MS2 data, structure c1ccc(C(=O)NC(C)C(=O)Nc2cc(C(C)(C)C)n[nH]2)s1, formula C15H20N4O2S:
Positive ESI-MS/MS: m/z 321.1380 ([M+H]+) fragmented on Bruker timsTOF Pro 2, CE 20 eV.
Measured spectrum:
110.990 7 C5H3OS+
140.119 100 C7H14N3+
154.033 21 C7H8NOS+
182.028 10 C8H8NO2S+
303.128 3 C15H19N4OS+
321.139 6 C15H21N4O2S+
Collision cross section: 182.7
